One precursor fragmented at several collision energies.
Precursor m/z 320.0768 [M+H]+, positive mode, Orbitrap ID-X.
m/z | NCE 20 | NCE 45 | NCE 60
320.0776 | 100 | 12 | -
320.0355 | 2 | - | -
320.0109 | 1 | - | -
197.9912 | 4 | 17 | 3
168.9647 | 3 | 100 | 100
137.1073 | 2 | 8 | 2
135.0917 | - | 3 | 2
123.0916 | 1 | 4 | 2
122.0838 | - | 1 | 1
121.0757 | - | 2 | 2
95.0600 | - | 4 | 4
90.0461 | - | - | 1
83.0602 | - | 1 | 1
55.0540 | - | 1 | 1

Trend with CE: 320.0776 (C15H19BrN3+) dominant early, 168.9647 (C7H6Br+) dominant late.
{"formula": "C15H18BrN3", "smiles": "c1c(C)cnn1CC1CN(Cc2cccc(Br)c2)C1"}
